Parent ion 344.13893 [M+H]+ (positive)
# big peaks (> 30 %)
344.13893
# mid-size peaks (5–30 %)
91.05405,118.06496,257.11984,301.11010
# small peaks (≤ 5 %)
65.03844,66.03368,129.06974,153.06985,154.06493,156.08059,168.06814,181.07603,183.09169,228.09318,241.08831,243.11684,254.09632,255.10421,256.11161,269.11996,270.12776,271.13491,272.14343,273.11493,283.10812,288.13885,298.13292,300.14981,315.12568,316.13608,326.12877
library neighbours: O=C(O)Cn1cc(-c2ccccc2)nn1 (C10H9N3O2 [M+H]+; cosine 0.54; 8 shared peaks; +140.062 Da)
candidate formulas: C13H27ClFN3S2 (-0.7 ppm), C21H17N3O2 (-1.2 ppm), C10H19F2N5O6 (+3.8 ppm), C10H19F6N3O3 (-4.1 ppm), C12H26ClN3O4S (-4.7 ppm); 31 CHNOPSFCl formulas within 5 ppm
formula: C21H17N3O2
neutral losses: H2O (water) to 326.12877
smiles: Cc1ccc(-c2cc(C(=O)O)c3c(-c4ccc(C)cc4)[nH]nc3n2)cc1
instrument: Orbitrap ID-X
collision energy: merged NCE 20/60
